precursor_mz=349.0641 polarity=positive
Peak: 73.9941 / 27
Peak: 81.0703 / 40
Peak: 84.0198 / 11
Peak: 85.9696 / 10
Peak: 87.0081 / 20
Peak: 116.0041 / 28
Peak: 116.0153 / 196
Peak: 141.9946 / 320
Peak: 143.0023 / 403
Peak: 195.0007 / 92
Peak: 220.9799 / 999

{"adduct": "[M+H]+", "formula": "C11H16N4O5S2", "fragments": "220.9799 C4H5N4O3S2+, 195.0007 C3H7N4O2S2+, 143.0023 C3H3N4OS+, 81.0703 C6H9+", "smiles": "C(=O)(O)C(C(=O)Nc1nnc(NS(C)(=O)=O)s1)C1CCCC1", "name": "2-cyclopentyl-2-[(5-methanesulfonamido-1,3,4-thiadiazol-2-yl)carbamoyl]acetic acid", "instrument": "Bruker timsTOF Pro 2", "collision_energy": "40 eV", "ccs": "181.6"}
